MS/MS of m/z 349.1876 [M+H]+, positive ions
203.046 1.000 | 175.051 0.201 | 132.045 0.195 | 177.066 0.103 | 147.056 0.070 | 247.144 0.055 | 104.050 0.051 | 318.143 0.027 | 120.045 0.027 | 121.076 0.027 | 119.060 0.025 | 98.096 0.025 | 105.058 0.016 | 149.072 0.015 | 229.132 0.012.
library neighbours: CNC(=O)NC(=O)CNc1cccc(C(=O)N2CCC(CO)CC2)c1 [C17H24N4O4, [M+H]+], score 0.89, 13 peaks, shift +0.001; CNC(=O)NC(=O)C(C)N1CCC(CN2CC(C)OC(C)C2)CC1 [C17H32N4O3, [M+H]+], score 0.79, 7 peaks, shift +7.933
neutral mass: 348.1798
formula: C17H24N4O4
precursor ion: C17H25N4O4+
fragments: 203.046 C10H7N2O3+, 177.066 C9H9N2O2+, 175.051 C9H7N2O2+, 147.056 C8H7N2O+, 132.045 C8H6NO+
groups: amide, imide, alcohol, aniline nitrogen, urea, benzene ring, piperidine
smiles: CNC(=O)NC(=O)CNc1cccc(C(=O)N2CCCC(CO)C2)c1
instrument: Bruker timsTOF Pro 2
collision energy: 40 eV
ccs: 181.1
